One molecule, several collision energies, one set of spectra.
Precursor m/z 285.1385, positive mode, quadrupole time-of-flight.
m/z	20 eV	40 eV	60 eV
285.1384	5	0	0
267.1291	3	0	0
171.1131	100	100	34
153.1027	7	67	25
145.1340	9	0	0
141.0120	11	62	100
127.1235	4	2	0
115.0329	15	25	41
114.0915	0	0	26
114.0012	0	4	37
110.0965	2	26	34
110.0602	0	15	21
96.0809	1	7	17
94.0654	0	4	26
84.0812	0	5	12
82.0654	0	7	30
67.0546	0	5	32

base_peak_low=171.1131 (C8H15N2O2+); base_peak_high=141.0120 (C5H5N2OS+)
PRECURSOR_TYPE:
[M+H]+
Which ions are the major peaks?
171.1131 C8H15N2O2+; 153.1027 C8H13N2O+; 141.0120 C5H5N2OS+; 115.0329 C4H7N2S+; 114.0915 C6H12NO+; 110.0965 C7H12N+; 110.0602 C6H8NO+; 96.0809 C6H10N+
Deduce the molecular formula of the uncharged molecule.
C12H20N4O2S
Structure, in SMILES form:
s1cc(C)nc1NC(=O)NCC1(O)CCN(C)CC1
